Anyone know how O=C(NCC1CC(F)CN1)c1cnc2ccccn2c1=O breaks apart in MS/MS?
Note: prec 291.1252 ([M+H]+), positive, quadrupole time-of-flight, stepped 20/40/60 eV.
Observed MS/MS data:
291.126,726; 274.104,120; 273.115,264; 173.036,1000; 105.046,296; 102.072,78; 78.034,385
